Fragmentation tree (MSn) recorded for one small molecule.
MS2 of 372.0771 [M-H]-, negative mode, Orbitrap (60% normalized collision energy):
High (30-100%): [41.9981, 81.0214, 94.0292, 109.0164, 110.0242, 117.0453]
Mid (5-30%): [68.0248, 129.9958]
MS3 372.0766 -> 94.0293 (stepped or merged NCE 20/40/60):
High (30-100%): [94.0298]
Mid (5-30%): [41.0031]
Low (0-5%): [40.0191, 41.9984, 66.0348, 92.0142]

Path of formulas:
C16H14N5O4S- -(C11H10N4O3S)-> C5H4NO-
Question: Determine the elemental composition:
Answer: C16H15N5O4S
Question: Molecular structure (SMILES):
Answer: CCOc1ncccc1S(=O)(=O)NC(=O)c1ccc(-n2cnnc2)cc1
